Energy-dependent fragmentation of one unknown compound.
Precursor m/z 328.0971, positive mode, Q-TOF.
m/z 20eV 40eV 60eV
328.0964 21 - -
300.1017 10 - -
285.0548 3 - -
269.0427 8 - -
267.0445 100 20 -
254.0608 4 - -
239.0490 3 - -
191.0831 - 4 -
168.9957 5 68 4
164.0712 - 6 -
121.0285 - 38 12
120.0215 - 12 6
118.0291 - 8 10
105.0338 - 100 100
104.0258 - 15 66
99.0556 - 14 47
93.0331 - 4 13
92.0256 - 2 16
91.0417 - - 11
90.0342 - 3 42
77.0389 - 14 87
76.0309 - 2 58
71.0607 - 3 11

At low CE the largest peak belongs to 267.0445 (C11H11N2O4S+); by high CE, 105.0338 (C7H5O+) is largest.
adduct: [M+H]+
formula: C13H17N3O5S
smiles: O=S(=O)(c1cccc(C(=O)NOCC)c1)N1CCNC(=O)C1
